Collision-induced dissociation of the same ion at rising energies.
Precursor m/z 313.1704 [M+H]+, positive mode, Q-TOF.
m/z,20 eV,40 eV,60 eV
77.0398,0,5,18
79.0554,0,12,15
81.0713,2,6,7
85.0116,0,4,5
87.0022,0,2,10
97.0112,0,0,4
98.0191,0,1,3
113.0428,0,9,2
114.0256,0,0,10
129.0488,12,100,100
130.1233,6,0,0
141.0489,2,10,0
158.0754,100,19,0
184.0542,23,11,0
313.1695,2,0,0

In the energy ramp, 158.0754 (C6H12N3S+) starts as the base peak and 129.0488 (C5H9N2S+) ends as it.
Assign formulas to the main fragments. 184.0542 C7H10N3OS+, 158.0754 C6H12N3S+, 129.0488 C5H9N2S+, 114.0256 C4H6N2S+, 79.0554 C6H7+, 77.0398 C6H5+
Assigned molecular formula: C14H24N4O2S
Enter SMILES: COCC1(CNC(=O)NCc2nnc(C(C)C)s2)CCC1
